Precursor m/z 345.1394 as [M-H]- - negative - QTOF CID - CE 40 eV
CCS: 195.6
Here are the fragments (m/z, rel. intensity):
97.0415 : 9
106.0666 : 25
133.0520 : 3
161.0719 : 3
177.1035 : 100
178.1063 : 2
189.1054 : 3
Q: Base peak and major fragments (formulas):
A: 177.1035 C10H13N2O-, 161.0719 C9H9N2O-, 106.0666 C7H8N-
Q: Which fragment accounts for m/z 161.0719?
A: C9H9N2O-
Q: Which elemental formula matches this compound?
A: C17H22N4O2S
Q: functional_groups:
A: amide, aniline nitrogen, benzene ring, thiazole
Q: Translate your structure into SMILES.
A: CCNC(=O)c1ccc(NCc2csc(CC(=O)NC)n2)c(C)c1
